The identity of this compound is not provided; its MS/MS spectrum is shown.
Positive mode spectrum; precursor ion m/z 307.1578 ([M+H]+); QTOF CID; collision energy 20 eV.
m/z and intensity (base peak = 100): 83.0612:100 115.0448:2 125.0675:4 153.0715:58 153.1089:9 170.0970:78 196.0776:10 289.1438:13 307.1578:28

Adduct [M+H]+ -> M = 307.1578 - 1.0073 = 306.1505 Da
Accurate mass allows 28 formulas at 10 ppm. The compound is C15H19FN4O2 (+4.3 ppm, 8 rings plus double bonds).
Assign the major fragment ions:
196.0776 C10H11FNO2+, loss of C5H9N3
153.0715 C9H10FO+, loss of C6H10N4O
83.0612 C4H7N2+, loss of C11H13FN2O2
Fragment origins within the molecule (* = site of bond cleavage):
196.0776 *C(=O)NC(c1ccccc1F)C(C)O
153.0715 *C(c1ccccc1F)C(C)O
83.0612 *c1cnn(C)c1
The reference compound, CC(O)C(NC(=O)NCc1cnn(C)c1)c1ccccc1F, has the formula C15H19FN4O2.
